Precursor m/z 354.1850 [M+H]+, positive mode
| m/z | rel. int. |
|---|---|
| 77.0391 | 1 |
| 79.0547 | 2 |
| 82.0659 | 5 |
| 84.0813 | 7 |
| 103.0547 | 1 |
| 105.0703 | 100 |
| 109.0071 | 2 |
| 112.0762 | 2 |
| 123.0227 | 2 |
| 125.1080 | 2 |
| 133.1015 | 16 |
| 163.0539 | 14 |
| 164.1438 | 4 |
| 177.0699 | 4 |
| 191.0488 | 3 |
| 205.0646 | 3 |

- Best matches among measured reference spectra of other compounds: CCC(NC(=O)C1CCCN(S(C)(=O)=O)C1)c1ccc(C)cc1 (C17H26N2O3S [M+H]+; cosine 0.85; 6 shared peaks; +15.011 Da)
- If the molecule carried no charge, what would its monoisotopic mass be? 353.1773
- Top-ranked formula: C17H27N3O3S
- Identified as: N-methyl-N-[1-(2-methylphenyl)propan-2-yl]-1-sulfamoylpiperidine-4-carboxamide
- What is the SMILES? O=S(N)(=O)N1CCC(C(=O)N(C)C(C)Cc2ccccc2C)CC1
- Instrument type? Bruker timsTOF Pro 2
- Energy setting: 40 eV
- CCS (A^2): 180.1
